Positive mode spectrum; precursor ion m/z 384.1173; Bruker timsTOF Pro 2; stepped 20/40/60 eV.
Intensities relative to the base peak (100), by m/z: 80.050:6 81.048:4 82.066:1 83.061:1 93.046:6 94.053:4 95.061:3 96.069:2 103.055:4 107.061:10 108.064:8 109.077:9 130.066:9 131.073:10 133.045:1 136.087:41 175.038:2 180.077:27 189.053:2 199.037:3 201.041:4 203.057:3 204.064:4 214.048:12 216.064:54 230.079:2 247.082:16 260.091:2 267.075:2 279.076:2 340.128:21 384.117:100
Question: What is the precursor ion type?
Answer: [M+H]+
Question: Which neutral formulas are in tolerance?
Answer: C17H16F3N3O4 (+1.9 ppm), C10H19FN7O6P (-4.8 ppm), C16H18FN3O7 (-7.5 ppm); 135 CHNOPSFCl formulas within 10 ppm
Question: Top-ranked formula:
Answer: C17H16F3N3O4
Question: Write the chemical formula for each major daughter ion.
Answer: 340.128 C16H17F3N3O2+, 247.082 C11H12F3NO2+, 216.064 C10H9F3NO+, 214.048 C10H7F3NO+, 201.041 C9H6F3NO+, 180.077 C8H10N3O2+, 136.087 C7H10N3+, 131.073 C9H9N+
Question: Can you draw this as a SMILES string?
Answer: O=C(O)c1cnc(CN2CCOC(c3cccc(OC(F)(F)F)c3)C2)cn1
